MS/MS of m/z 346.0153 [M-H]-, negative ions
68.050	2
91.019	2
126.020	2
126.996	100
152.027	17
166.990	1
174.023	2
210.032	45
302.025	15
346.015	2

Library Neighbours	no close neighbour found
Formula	C13H14ClNO6S
Fragments	302.025 C12H13ClNO4S-, 210.032 C10H9ClNO2-, 152.027 C8H7ClN-, 126.996 C6H4ClO-
Neutral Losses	CO2 (carbon dioxide) to 302.025
Smiles	O=C(O)C1CS(=O)(=O)CCN1C(=O)COc1ccccc1Cl
Instrument	Orbitrap ID-X, MSn scans merged into one pseudo-MS2
Collision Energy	stepped or merged NCE 15/20/40/60
